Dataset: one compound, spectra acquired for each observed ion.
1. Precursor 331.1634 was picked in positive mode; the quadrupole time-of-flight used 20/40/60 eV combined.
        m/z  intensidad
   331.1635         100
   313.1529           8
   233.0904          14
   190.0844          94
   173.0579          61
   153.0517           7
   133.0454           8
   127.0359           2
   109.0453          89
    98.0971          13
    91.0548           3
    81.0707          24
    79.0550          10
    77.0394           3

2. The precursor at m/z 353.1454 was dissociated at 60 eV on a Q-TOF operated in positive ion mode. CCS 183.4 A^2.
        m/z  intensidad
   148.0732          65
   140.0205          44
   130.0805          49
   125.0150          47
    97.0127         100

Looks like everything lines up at 330.1561 from 331.1634 as [M+H]+, 330.1562 from 353.1454 as [M+Na]+ neutral.
From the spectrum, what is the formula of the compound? C16H21F3N2O2. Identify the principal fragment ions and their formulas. from the [M+H]+ precursor, 233.0904 C10H12F3N2O+, 190.0844 C9H11F3N+, 173.0579 C9H8F3+, 98.0971 C6H12N+, 81.0707 C6H9+. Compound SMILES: O=C(NC1CCC(O)CC1)NC(Cc1ccccc1)C(F)(F)F.
